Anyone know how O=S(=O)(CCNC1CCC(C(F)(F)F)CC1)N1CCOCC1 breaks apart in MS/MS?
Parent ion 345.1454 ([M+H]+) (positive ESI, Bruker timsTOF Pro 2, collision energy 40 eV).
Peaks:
108.0122: 100.0; 180.1005: 71.8
88.0762: 49.1; 131.0678: 26.1
194.1164: 13.2; 111.0615: 10.3
166.0540: 8.5; 258.0770: 5.4
151.0732: 4.9; 110.0079: 4.7
87.0682: 4.4; 109.0459: 4.4
70.0656: 2.7; 91.0552: 2.2
CCS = 177.9
